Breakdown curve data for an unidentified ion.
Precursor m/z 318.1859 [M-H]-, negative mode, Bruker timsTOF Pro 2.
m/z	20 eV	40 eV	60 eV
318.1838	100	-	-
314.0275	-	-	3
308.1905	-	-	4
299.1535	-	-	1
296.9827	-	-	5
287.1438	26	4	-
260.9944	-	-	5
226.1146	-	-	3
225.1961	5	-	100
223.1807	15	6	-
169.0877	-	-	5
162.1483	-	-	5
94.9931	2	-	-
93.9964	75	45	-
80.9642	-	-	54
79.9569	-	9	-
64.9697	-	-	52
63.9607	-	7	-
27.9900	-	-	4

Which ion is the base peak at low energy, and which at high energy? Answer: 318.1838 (C14H28N3O3S-) and 225.1961 (C13H25N2O-), respectively.
Which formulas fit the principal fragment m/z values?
287.1438 C13H23N2O3S-, 225.1961 C13H25N2O-, 223.1807 C13H23N2O-, 93.9964 CH4NO2S-, 64.9697 HO2S-
Formula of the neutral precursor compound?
C14H29N3O3S
Best-matching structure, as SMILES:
CCC(C)(C)C1CCC(NC(=O)CNS(=O)(=O)NC)CC1
